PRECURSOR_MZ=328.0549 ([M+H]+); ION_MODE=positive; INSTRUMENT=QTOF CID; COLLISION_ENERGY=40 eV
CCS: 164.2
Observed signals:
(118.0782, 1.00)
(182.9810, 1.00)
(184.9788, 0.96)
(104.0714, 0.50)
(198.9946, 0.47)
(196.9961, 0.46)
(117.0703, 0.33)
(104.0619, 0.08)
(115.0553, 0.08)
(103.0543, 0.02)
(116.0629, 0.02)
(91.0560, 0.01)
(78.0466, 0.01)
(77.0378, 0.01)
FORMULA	C14H18BrNO3
RDBE	6
SMILES	COC(=O)C(C)NC(=O)CCc1ccc(Br)c(C)c1
NAME	methyl (2S)-2-[3-(4-bromo-3-methylphenyl)propanamido]propanoate
